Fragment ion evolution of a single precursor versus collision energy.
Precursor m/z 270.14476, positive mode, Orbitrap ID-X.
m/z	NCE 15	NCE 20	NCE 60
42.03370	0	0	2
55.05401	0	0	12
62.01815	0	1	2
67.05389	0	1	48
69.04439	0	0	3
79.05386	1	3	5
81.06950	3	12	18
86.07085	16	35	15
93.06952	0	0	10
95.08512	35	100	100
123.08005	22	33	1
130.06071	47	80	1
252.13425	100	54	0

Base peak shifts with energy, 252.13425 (C12H18N3O3+) first, then 95.08512 (C7H11+) at the top of the ramp.
Adduct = [M+H]+
Formula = C12H19N3O4
Smiles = C1CCCCC1(O)CC(=O)NCCc1nc(=O)o[nH]1
